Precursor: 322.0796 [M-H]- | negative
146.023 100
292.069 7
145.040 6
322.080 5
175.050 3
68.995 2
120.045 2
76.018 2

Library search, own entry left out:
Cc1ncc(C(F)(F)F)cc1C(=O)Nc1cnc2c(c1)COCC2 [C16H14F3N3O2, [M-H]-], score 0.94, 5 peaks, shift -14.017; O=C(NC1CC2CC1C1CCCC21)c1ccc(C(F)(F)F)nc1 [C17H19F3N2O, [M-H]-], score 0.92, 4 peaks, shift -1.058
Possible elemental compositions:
C15H12F3N3O2 (-4.0 ppm), C11H8F3N9 (+4.3 ppm), C10H18ClF4N3S (+7.0 ppm); 70 CHNOPSFCl formulas within 10 ppm
Candidate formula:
C15H12F3N3O2
Identify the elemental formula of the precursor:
C15H11F3N3O2-
Proposed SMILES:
O=C(Nc1cnc2c(c1)COCC2)c1ccc(C(F)(F)F)nc1
Instrument:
Bruker timsTOF Pro 2
CE:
40 eV
CCS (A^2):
182.3
